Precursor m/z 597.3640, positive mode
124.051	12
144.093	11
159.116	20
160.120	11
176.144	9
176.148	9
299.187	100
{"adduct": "[2M+H]+", "formula": "C17H22N4O", "fragments": "299.187 C17H23N4O+, 159.116 C12H15+, 124.051 C5H6N3O+", "smiles": "Cc1n[nH]c(CC(=O)N2CCCC2c2cccc(C)c2C)n1", "instrument": "Bruker timsTOF Pro 2", "collision_energy": "stepped 20/40/60 eV", "ccs": "230.8"}
